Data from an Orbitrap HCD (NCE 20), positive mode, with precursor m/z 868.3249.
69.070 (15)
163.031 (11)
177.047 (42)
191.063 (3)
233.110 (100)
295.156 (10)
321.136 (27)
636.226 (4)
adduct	[M+H]+
formula	C45H50ClN7O7S
fragments	233.110 C15H18Cl+; 69.070 C5H9+
class	Organoheterocyclic compounds > Diazinanes > Piperazines
smiles	S(=O)(=O)(NC(=O)c1ccc(N2CCN(CC3=C(c4ccc(Cl)cc4)CC(C)(C)CC3)CC2)cc1Oc1cnc2[nH]ccc2c1)c1ccc(NCC2CCOCC2)c([N+](=O)[O-])c1
name	Venetoclax
